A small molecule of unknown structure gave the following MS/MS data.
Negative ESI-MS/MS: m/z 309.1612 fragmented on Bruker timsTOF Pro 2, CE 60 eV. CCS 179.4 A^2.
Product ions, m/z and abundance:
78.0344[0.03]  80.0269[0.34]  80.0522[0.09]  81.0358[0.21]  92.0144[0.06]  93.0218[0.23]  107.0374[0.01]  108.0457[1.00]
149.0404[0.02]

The [M-H]- assignment implies a neutral mass of 309.1612 + 1.0073 = 310.1685 Da.
Taking C19H22N2O2 from the 26 candidates at 10 ppm (+1.1 ppm error, RDBE 10).
Interpretation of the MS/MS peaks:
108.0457 C6H6NO-, loss of C13H15NO
93.0218 C5H3NO-, loss of C14H18NO
92.0144 C5H2NO-, loss of C14H19NO
80.0522 C5H6N-, loss of C14H15NO2
78.0344 C5H4N-, loss of C14H17NO2
Fragment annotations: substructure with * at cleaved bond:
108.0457 *c1cccc(=O)n1C
93.0218 *c1cccc(=O)n1*
92.0144 *c1cccc(=O)n1*
Match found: C19H22N2O2 / Cn1c(C(=O)NC(c2ccccc2)C2CCCC2)cccc1=O
